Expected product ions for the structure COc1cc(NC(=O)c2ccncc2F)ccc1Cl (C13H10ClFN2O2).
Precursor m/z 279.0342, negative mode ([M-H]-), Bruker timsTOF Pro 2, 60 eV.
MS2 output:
# DOMINANT [>30%]
76.018 [C5H2N-] / 96.025 [C5H3FN-]
CCS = 171.4
